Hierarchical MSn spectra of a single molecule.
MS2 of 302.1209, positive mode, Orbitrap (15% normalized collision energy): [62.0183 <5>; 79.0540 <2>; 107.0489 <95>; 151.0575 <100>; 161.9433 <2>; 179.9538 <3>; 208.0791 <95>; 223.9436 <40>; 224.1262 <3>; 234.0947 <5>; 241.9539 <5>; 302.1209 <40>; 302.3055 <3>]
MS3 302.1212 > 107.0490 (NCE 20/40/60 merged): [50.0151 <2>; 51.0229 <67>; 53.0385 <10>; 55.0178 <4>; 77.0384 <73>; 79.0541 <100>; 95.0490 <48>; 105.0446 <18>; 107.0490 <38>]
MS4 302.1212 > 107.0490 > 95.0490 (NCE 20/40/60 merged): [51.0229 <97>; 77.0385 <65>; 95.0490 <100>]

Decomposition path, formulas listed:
C17H20NO2S+ -(C10H13NOS)-> C7H7O+ -(C)-> C6H7O+
Give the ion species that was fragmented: [M+H-H2O]+. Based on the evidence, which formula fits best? C17H21NO3S. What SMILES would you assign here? c1(C(O)CCNC(=O)C2(c3cccs3)CCCC2)ccco1.
